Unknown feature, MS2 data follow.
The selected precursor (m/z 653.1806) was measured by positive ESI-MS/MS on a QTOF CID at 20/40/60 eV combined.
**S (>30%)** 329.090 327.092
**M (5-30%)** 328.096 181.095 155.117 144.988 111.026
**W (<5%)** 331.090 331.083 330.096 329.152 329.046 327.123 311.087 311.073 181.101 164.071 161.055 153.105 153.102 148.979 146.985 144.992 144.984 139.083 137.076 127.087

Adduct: [2M+H]+
Precursor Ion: C30H39Cl2N4O4S2+
Fragments: 155.117 C8H15N2O+; 144.988 C6H6ClS+; 111.026 C6H7S+
Formula: C15H19ClN2O2S
Rdbe: 7
Groups: amide, lactam, piperidine, thiophene, aryl chloride
Smiles: C1CCC2(CNC(=O)C2)CN1C(=O)C(C)c1ccc(Cl)s1
Name: 7-[2-(5-chlorothiophen-2-yl)propanoyl]-2,7-diazaspiro[4.5]decan-3-one
